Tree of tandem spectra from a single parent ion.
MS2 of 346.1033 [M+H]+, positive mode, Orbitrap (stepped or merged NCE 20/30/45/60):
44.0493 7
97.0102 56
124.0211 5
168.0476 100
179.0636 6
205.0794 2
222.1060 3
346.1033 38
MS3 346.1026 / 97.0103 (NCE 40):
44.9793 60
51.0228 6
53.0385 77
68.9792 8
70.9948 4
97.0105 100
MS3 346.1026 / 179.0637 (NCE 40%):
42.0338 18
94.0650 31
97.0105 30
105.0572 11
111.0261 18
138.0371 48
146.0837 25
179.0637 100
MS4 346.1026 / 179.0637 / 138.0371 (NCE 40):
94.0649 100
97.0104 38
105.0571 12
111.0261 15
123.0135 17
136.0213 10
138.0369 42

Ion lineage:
C17H20N3OS2+, minus C12H15N3OS gives C5H5S+
C17H20N3OS2+, minus C8H9NOS gives C9H11N2S+, minus C2H3N gives C7H8NS+
{"formula": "C17H19N3OS2", "smiles": "Cc1nn(CCNC(=O)Cc2ccsc2)c(C)c1-c1cccs1"}
